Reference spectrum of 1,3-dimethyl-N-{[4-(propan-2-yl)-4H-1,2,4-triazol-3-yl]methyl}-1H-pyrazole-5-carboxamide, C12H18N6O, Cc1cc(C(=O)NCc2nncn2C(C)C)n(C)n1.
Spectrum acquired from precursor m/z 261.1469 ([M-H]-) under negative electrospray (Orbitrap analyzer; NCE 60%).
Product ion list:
large: m/z 41.9981 [CNO-] 54.0345 83.0610 [C4H7N2-]
medium: m/z 41.0141 52.0188 67.0297 [C3H3N2-] 68.0249 [C2H2N3-] 95.0358 [C3H3N4-] 98.0356 138.0669 [C6H8N3O-]
small: m/z 95.0611 [C5H7N2-]
